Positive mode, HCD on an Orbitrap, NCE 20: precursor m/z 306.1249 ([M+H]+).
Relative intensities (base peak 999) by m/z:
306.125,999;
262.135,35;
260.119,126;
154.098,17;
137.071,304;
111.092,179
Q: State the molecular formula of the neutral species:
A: C15H16FN3O3
Q: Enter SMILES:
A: c1(F)ccccc1C(NC(=O)c1c(C)nn(C)c1C)C(=O)O
